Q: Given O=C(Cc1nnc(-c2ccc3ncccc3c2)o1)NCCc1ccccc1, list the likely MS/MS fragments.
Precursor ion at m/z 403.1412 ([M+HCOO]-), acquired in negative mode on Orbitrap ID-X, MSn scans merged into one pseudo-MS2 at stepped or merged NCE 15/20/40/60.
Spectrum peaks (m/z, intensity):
++ (5–30 %):
41.998 [CNO-] / 83.025 [C3H3N2O-] / 168.057 [C10H6N3-] / 183.056 / 187.087
+++ (> 30 %):
140.050 / 210.067 [C12H8N3O-] / 357.136 [C21H17N4O2-]
